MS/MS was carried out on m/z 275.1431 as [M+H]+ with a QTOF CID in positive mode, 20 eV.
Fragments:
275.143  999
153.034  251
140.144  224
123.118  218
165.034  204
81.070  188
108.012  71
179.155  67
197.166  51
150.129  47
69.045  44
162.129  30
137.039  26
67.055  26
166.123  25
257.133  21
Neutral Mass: 274.1351
Fragments: 179.155 C11H19N2+, 140.144 C9H18N+, 123.118 C9H15+, 108.012 C2H6NO2S+, 81.070 C6H9+
Formula: C12H22N2O3S
Groups: amide; sulfonamide; pyrrolidine
Smiles: CS(=O)(=O)NCC(=O)N1CCCC1C1CCCC1
Name: N-[2-(2-cyclopentylpyrrolidin-1-yl)-2-oxoethyl]methanesulfonamide
